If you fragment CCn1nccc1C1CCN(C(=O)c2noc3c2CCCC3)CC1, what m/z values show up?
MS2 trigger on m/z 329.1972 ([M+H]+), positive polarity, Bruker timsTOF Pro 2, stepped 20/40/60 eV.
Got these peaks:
[81.0454:5] C4H5N2+,
[94.0656:3] C6H8N+,
[95.0620:4] C5H7N2+,
[107.0607:3] C6H7N2+,
[108.0813:2] C7H10N+,
[109.0768:11] C6H9N2+,
[121.0767:5] C7H9N2+,
[123.0924:14] C7H11N2+,
[135.0922:12] C8H11N2+,
[136.0903:2],
[137.1078:8] C8H13N2+,
[150.0559:5] C8H8NO2+,
[150.1041:2] C8H12N3+,
[151.1211:3],
[163.1235:6] C10H15N2+,
[178.0979:10] C9H12N3O+,
[206.1294:15] C11H16N3O+,
[329.1978:100] C18H25N4O2+
Ion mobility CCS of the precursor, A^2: 188.3
